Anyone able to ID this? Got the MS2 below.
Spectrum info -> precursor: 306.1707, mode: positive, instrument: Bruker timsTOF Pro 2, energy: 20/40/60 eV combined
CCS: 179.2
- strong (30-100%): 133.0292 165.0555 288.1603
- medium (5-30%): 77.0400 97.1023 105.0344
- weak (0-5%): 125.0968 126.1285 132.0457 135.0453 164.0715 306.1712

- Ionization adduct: [M+H]+
- Suggest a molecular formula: C17H23NO4
- Elucidated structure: COc1ccc(CNC(=O)C2CCCC(C)C2)cc1C(=O)O
